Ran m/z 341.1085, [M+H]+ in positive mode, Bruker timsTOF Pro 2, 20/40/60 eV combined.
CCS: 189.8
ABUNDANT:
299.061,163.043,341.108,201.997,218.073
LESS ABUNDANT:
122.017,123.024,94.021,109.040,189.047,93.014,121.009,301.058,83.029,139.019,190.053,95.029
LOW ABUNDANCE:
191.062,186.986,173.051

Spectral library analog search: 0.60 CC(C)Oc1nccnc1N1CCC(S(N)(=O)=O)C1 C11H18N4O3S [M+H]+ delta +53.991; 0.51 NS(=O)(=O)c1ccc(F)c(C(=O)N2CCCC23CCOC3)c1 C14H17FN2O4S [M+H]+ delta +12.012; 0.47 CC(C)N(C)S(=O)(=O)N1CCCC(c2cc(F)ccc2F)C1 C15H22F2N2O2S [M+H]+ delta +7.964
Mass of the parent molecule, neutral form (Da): 340.1005
Identify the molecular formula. C14H17FN4O3S
Which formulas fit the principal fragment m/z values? 299.061 C11H12FN4O3S+; 218.073 C11H9FN3O+; 201.997 C7H5FNO3S+
What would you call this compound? 2-fluoro-N-(1-methyl-1H-pyrazol-4-yl)-5-[(propan-2-yl)sulfamoyl]benzamide
Identify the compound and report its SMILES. CC(C)NS(=O)(=O)c1ccc(F)c(C(=O)Nc2cnn(C)c2)c1
